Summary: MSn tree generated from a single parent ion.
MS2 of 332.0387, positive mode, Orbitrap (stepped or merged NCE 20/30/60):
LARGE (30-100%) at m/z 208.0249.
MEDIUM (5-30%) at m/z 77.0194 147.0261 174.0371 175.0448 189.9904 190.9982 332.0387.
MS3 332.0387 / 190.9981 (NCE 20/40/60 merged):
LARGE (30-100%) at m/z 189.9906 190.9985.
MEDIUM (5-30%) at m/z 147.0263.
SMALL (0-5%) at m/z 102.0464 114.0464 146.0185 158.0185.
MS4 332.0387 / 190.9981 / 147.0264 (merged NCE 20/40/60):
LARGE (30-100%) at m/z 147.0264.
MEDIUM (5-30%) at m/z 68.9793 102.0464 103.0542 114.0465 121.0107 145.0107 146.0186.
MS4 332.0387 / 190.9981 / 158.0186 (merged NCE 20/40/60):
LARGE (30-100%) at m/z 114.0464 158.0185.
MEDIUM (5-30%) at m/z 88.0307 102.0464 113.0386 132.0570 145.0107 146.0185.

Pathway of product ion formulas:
C14H13F3NOS2+, minus C4H6F3NO gives C10H7S2+, minus CS gives C9H7S+
C14H13F3NOS2+, minus C4H6F3NO gives C10H7S2+, minus HS gives C10H6S+
{"adduct": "[M+H-H2O]+", "formula": "C14H14F3NO2S2", "smiles": "O=C(CCC(F)(F)F)NCC(O)c1ccc(-c2ccsc2)s1"}
